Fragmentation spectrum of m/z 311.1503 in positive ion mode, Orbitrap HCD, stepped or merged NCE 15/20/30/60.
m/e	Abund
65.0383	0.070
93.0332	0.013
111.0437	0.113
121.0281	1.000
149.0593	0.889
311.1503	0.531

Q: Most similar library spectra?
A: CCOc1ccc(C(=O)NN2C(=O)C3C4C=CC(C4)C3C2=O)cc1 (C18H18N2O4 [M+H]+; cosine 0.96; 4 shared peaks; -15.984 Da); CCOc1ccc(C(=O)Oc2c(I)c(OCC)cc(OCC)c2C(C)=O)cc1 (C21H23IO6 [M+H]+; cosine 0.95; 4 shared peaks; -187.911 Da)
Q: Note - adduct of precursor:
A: [M+H]+
Q: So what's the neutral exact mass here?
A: 310.1430
Q: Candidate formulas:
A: C17H18N4O2 (+0.2 ppm), C8H20FN8O2P (-0.2 ppm), C17H26OS2 (+1.7 ppm), C12H18F4N4O (+4.4 ppm); 16 CHNOPSFCl formulas within 5 ppm
Q: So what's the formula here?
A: C17H18N4O2
Q: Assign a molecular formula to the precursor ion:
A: C17H19N4O2+
Q: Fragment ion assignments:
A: 149.0593 C9H9O2+; 121.0281 C7H5O2+; 65.0383 C5H5+
Q: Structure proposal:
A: CCOc1ccc(C(=O)Nc2nc3cccnc3n2CC)cc1
